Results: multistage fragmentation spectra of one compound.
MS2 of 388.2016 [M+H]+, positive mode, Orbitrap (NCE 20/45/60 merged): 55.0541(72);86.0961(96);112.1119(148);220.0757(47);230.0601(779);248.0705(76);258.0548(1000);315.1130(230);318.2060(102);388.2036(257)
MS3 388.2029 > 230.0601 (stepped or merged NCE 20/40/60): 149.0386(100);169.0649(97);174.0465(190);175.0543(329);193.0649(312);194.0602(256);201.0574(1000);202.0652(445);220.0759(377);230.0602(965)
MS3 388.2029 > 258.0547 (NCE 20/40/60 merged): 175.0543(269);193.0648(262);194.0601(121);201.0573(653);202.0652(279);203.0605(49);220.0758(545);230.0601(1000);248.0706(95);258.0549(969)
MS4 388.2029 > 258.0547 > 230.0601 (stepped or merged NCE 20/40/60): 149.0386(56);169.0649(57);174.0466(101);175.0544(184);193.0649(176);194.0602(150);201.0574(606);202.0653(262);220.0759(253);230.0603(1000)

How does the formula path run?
C24H26N3O2+ -(C8H18N2O)-> C16H8NO+
C24H26N3O2+ -(C7H18N2)-> C17H8NO2+ -(CO)-> C16H8NO+
1. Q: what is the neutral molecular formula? C24H25N3O2
2. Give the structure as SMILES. CCN(CC)CCCNC(=O)c1cnc2c3c(cccc13)-c1ccccc1C2=O
